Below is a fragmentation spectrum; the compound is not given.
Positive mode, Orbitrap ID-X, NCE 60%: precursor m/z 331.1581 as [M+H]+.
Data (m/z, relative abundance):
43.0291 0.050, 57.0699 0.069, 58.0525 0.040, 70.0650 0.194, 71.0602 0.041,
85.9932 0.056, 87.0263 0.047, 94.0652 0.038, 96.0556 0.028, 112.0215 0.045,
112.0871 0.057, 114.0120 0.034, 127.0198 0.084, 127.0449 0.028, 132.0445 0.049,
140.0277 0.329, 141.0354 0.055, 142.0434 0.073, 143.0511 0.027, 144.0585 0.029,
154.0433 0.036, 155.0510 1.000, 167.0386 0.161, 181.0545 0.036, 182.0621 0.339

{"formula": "C17H22N4OS", "smiles": "n1nc2sc(COc3ccc(C(C)(C)C)cc3)nn2c1C(C)C"}
